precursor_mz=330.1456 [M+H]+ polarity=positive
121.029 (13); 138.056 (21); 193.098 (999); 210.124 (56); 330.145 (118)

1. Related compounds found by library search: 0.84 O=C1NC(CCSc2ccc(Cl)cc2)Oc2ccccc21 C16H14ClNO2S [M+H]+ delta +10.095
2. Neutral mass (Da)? 329.1376
3. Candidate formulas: C18H15N7 (-1.7 ppm), C17H19N3O4 (+2.3 ppm), C11H21F2N3O6 (-4.6 ppm); 47 CHNOPSFCl formulas within 10 ppm
4. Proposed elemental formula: C17H19N3O4
5. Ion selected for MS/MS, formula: C17H20N3O4+
6. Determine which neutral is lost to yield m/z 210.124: C7H4O2
7. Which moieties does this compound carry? amide, phenol, methoxy, benzene ring, pyrimidine
8. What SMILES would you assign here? COc1cnc(C2(NC(=O)c3ccccc3O)CCCC2)[nH]c1=O
9. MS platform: Bruker timsTOF Pro 2
10. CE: 20 eV
11. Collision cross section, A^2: 178.2
